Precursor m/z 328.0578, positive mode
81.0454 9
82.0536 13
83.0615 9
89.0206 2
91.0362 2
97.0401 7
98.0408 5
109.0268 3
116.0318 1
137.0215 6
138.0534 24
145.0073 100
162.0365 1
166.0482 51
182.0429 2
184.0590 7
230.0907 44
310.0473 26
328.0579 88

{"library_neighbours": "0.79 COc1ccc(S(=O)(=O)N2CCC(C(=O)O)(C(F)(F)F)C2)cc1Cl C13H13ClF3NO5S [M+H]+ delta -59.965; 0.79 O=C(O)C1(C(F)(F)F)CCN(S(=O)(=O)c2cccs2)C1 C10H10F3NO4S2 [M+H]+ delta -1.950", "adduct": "[M+H]+", "neutral_mass": "327.0501", "formula": "C10H12F3N3O4S", "smiles": "Cc1[nH]ncc1S(=O)(=O)N1CC(C(=O)O)C(C(F)(F)F)C1", "instrument": "Bruker timsTOF Pro 2", "collision_energy": "20/40/60 eV combined", "ccs": "167.7"}
